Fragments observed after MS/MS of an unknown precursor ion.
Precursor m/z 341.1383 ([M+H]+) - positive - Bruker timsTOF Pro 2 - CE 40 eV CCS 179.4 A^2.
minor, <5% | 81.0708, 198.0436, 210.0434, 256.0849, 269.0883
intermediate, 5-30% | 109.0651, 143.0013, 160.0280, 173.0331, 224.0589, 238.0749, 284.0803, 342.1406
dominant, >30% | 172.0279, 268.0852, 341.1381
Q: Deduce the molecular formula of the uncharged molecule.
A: C15H21ClN4O3
Q: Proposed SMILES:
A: CCNC(=O)C12CCOCC1CN(c1nc(OC)ncc1Cl)C2
